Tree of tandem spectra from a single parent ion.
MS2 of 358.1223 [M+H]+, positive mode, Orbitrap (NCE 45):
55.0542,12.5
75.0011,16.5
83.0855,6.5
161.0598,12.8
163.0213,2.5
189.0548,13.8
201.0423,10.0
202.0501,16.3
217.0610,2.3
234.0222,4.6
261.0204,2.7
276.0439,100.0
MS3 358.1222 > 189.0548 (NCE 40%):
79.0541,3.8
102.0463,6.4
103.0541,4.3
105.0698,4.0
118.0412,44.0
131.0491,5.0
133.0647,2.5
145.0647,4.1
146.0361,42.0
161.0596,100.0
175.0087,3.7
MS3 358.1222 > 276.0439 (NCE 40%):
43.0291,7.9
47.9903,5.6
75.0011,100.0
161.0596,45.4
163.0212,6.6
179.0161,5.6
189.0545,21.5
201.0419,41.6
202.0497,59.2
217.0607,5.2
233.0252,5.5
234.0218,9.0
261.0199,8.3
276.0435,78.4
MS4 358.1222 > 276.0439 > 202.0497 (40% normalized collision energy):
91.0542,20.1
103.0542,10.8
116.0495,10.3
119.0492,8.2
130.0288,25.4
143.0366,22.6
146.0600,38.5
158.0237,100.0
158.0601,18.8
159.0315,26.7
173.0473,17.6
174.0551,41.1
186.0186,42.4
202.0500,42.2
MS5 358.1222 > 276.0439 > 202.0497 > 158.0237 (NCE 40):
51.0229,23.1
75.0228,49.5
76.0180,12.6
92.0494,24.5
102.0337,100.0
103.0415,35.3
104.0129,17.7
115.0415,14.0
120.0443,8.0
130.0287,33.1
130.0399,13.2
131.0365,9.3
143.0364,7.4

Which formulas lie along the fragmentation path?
C18H20N3O3S+ -(C6H10)-> C12H10N3O3S+
Based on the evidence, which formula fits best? C18H19N3O3S. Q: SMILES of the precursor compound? COc1ccc2oc(=O)c(-c3nnc(NC4CCCCC4)s3)cc2c1. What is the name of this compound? 3-[5-(cyclohexylamino)-1,3,4-thiadiazol-2-yl]-6-methoxy-2H-chromen-2-one.
